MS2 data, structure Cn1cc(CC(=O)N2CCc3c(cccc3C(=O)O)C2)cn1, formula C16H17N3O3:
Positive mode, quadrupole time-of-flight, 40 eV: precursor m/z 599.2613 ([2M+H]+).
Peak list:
mz <- c(178.0872, 190.0855, 282.1238, 300.1345)
intensity <- c(9, 6, 39, 100)
label <- c("C10H12NO2+", "C11H12NO2+", "C16H16N3O2+", "C16H18N3O3+")
